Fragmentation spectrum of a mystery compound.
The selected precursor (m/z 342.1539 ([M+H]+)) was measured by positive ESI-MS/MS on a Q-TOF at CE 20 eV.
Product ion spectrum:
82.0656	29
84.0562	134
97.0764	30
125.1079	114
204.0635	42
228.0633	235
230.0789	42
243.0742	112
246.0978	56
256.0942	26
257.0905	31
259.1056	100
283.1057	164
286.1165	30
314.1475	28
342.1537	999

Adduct [M+H]+ -> M = 342.1539 - 1.0073 = 341.1466 Da
45 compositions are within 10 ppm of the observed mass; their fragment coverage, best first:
C10H24N5O6P +0.6 ppm, 100%
C15H18F3N5O +0.8 ppm, 100%
C13H23N7S2 +2.9 ppm, 100%
Fragment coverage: C15H18F3N5O equals C13H23N7S2. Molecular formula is C15H18F3N5O (+0.8 ppm, RDBE 8).
Fragment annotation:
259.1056 C12H14F3N2O+, loss of C3H5N3
243.0742 C11H10F3N2O+, loss of C4H9N3
230.0789 C11H11F3NO+, loss of C4H8N4
228.0633 C11H9F3NO+, loss of C4H10N4
84.0562 C3H6N3+, loss of C12H13F3N2O
Here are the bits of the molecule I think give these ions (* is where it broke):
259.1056 *CNC1CCN(c2cccc(OC(F)(F)F)c2)C1
243.0742 *NC1CCN(c2cccc(OC(F)(F)F)c2)C1
230.0789 *C1CCN(c2cccc(OC(F)(F)F)c2)C1
228.0633 *C1CCN(c2cccc(OC(F)(F)F)c2)C1
The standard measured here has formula C15H18F3N5O and structure Cn1nncc1CNC1CCN(c2cccc(OC(F)(F)F)c2)C1.
